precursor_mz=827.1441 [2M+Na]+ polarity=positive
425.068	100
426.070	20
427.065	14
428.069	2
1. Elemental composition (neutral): C23H15ClN2O3
2. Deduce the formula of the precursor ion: C46H30Cl2N4NaO6+
3. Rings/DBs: 17
4. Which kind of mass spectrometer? Bruker timsTOF Pro 2
5. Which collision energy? stepped 20/40/60 eV
6. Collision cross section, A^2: 264.9
